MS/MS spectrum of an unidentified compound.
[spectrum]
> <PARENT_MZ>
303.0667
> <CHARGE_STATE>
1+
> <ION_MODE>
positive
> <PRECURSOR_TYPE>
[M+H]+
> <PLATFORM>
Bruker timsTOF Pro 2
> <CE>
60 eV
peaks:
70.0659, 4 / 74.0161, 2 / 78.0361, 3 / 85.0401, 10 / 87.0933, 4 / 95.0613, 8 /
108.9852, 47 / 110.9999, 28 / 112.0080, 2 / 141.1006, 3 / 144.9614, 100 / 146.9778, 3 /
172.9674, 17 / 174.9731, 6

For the [M+H]+ case the neutral comes to 303.0667 - 1.0073 = 302.0594 Da.
Accurate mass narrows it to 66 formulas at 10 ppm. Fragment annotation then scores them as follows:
C7H13F2N4O5P +0.9 ppm, 99%
C13H16Cl2N2O2 +1.8 ppm, 97%
C12H16ClN2O3P +2.4 ppm, 97%
C10H15N4O3PS -2.7 ppm, 97%
C11H15ClN4O2S -3.3 ppm, 97%
Fragment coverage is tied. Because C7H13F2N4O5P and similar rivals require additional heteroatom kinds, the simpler C13H16Cl2N2O2 is chosen (+1.8 ppm; RDBE 6).
Reading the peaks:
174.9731 C7H5Cl2O+, loss of C6H12N2O
144.9614 C6H3Cl2+, loss of C7H14N2O2
110.9999 C6H4Cl+, loss of C7H13ClN2O2
108.9852 C6H2Cl+, loss of C7H15ClN2O2
95.0613 C5H7N2+, loss of C8H10Cl2O2
85.0401 C3H5N2O+, loss of C10H12Cl2O
70.0659 C4H8N+, loss of C9H9Cl2NO2; pyrrolinium (proline/pyrrolidine immonium)
Annotated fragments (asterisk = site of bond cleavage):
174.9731 *COc1cc(Cl)cc(Cl)c1
144.9614 *c1cc(Cl)cc(Cl)c1
Our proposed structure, NC1CCN(C(=O)CCOc2cc(Cl)cc(Cl)c2)C1, matches the formula C13H16Cl2N2O2.
Exact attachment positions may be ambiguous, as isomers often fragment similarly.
